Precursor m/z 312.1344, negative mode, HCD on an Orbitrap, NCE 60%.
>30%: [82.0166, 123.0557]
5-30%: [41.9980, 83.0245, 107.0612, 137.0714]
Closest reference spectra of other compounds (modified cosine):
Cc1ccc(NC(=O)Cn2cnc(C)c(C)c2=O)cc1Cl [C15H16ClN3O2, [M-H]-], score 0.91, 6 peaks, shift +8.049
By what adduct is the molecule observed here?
[M-H]-
Formulas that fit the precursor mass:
C12H20ClN7O (-0.3 ppm), C14H23ClF3NO (-1.1 ppm), C17H19N3O3 (-3.1 ppm); 17 CHNOPSFCl formulas within 5 ppm
Which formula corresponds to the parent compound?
C17H19N3O3
Assign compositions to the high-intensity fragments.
137.0714 C7H9N2O-; 123.0557 C6H7N2O-; 107.0612 C6H7N2-; 41.9980 CNO-
Informative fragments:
41.9980 = cyanate
What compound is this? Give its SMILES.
Cc1ncn(CC(=O)NCC2COc3ccccc32)c(=O)c1C
